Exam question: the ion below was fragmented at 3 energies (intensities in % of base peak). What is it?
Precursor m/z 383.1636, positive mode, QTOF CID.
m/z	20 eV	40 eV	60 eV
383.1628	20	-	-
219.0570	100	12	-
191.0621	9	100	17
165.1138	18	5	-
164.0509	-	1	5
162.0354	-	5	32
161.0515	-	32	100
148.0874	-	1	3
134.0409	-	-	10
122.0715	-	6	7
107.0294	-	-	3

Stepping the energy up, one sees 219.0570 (C11H8FN2O2+) lose its lead to 161.0515 (C9H6FN2+).
Q: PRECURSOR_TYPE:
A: [M+H]+
Q: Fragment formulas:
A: 219.0570 C11H8FN2O2+, 191.0621 C10H8FN2O+, 165.1138 C8H13N4+, 162.0354 C9H5FNO+, 161.0515 C9H6FN2+
Q: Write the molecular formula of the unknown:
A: C19H19FN6O2
Q: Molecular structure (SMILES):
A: c1ccnc(N2CCN(C(=O)Cn3cnc4cc(F)c(C)cc4c3=O)CC2)n1
Q: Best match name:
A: 7-fluoro-6-methyl-3-{2-oxo-2-[4-(pyrimidin-2-yl)piperazin-1-yl]ethyl}-3,4-dihydroquinazolin-4-one
